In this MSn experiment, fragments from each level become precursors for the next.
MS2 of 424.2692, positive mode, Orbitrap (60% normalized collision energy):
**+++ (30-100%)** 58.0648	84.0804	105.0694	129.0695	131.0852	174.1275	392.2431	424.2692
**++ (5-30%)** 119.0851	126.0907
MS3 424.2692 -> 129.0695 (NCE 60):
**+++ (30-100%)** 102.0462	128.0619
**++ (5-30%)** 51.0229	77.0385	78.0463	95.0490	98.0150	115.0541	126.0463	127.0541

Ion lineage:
C23H38NO6+ -(C13H29NO6)-> C10H9+
ADDUCT: [M+H]+
FORMULA: C23H37NO6
SMILES: CCN1CC2(O)CCC(OC)C34C1C(CC23)C1(O)CC(OC)C2CC4C1(O)C2OC
NAME: Lappaconine
MAIN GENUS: Aconitum
